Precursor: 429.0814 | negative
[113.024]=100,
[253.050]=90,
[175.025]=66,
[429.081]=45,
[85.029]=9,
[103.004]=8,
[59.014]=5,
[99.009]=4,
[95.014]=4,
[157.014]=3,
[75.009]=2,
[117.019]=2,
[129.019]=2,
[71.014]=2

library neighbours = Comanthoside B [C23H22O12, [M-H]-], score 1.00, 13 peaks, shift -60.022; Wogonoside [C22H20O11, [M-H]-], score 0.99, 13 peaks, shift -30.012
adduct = [M-H]-
candidate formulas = C12H15ClF4N8O3 (-1.2 ppm), C15H25ClFN2O5PS (-1.8 ppm), C14H19Cl2F3N6O2 (-2.8 ppm), C21H18O10 (-3.1 ppm), C17H22N2O7S2 (+4.3 ppm); 159 CHNOPSFCl formulas within 5 ppm
formula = C21H18O10
fragments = 253.050 C15H9O4-; 175.025 C6H7O6-; 113.024 C5H5O3-; 103.004 C3H3O4-; 85.029 C4H5O2-
class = Flavonoids / Flavonoid glycosides
np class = Shikimates and Phenylpropanoids > Flavonoids
groups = carboxylic acid, phenol, alcohol, glycoside, benzene ring
smiles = O=C(O)C1OC(Oc2cc(O)c3c(=O)cc(-c4ccccc4)oc3c2)C(O)C(O)C1O
name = Chrysin 7-glucuronide
main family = Lamiaceae
instrument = Orbitrap ID-X
collision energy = NCE 15
